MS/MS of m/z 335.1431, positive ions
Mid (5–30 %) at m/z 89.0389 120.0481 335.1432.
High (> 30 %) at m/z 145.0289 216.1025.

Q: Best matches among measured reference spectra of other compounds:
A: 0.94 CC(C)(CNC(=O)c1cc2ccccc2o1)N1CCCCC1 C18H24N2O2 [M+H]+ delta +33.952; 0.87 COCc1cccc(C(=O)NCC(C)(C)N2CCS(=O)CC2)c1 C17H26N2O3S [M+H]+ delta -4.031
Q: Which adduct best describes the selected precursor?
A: [M+H]+
Q: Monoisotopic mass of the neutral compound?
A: 334.1351
Q: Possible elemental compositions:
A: C8H24FN6O3PS (+1.8 ppm), C17H22N2O3S (+2.1 ppm), C20H18F4 (+4.1 ppm), C19H20F2O3 (-6.7 ppm), C9H21ClF2N6O3 (+7.9 ppm); 63 CHNOPSFCl formulas within 10 ppm
Q: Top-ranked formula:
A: C17H22N2O3S
Q: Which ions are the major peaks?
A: 216.1025 C13H14NO2+, 145.0289 C9H5O2+, 120.0481 C4H10NOS+, 89.0389 C7H5+
Q: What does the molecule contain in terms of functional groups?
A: amide, tertiary amine, benzene ring, furan
Q: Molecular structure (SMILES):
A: CC(C)(CNC(=O)c1cc2ccccc2o1)N1CCS(=O)CC1
Q: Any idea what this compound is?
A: N-[2-methyl-2-(1-oxo-1lambda4-thiomorpholin-4-yl)propyl]-1-benzofuran-2-carboxamide
Q: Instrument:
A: Bruker timsTOF Pro 2
Q: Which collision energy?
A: 20/40/60 eV combined
Q: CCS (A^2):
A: 181.9
